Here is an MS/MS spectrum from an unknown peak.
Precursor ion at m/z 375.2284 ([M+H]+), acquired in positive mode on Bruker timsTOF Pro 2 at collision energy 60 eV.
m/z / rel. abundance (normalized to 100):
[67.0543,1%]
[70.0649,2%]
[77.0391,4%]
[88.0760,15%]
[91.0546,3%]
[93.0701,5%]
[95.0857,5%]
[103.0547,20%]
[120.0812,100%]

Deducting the [M+H]+ adduct from the precursor gives 375.2284 - 1.0073 = 374.2211 Da.
Even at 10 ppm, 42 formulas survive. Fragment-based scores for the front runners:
C14H30N8O2S -0.3 ppm, 100%
C21H30N2O4 +1.5 ppm, 100%
C22H26N6 -2.1 ppm, 100%
C21H31ClN4 -7.0 ppm, 100%
C17H26N8O2 +8.7 ppm, 100%
Coverage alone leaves C21H30N2O4 and C22H26N6 tied. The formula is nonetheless C21H30N2O4 (+1.5 ppm, RDBE 8).
Product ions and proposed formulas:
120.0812 C8H10N+, loss of C13H21NO4; phenylalanine immonium
103.0547 C8H7+, loss of C13H24N2O4
95.0857 C7H11+, loss of C14H20N2O4
93.0701 C7H9+, loss of C14H22N2O4
88.0760 C4H10NO+, loss of C17H21NO3
77.0391 C6H5+, loss of C15H26N2O4; phenyl
Fragments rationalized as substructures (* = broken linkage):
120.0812 *NC(*)Cc1ccccc1
103.0547 *C(*)Cc1ccccc1
95.0857 *C(*)C1CCCCC1
93.0701 *Cc1ccccc1
The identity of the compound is O=C(NC(Cc1ccccc1)C(=O)N1CCOCC1)C(O)C1CCCCC1, formula C21H30N2O4.
